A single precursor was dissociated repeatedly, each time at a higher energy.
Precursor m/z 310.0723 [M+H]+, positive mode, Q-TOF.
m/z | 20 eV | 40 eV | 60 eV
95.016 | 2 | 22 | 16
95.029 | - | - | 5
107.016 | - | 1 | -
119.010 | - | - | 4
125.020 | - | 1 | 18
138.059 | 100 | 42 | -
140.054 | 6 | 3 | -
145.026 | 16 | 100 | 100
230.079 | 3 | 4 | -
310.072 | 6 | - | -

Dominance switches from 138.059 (C4H12NO2S+) to 145.026 (C7H4F3+) across the collision energy range.
1. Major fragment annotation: 145.026 C7H4F3+, 138.059 C4H12NO2S+, 125.020 C7H3F2+, 95.016 C2H7O2S+
2. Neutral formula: C12H14F3NO3S
3. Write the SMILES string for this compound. CN(CCS(C)(=O)=O)C(=O)Cc1cc(F)c(F)cc1F
4. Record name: N-(2-methanesulfonylethyl)-N-methyl-2-(2,4,5-trifluorophenyl)acetamide
